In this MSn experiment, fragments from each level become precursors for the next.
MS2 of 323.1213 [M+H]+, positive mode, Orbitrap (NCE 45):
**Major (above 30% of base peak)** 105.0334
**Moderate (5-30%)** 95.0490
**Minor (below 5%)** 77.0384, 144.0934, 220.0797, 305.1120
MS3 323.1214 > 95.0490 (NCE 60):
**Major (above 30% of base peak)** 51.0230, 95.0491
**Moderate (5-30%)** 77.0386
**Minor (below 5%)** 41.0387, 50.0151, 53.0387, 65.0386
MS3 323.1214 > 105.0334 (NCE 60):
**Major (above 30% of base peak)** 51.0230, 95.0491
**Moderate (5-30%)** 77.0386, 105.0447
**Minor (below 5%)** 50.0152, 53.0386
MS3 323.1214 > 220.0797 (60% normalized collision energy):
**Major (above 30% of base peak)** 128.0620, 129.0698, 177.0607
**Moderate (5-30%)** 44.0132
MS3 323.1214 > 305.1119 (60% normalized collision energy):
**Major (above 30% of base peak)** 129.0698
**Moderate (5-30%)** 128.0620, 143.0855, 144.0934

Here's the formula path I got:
C19H19N2OS+ -(C12H14N2S)-> C7H5O+
C19H19N2OS+ -(H2O)-> C19H17N2S+
Question: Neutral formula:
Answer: C19H18N2OS
Question: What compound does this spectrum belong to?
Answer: INH6
Question: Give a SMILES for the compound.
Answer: Cc1cc(C)c(-c2csc(NC(=O)c3ccccc3)n2)c(C)c1
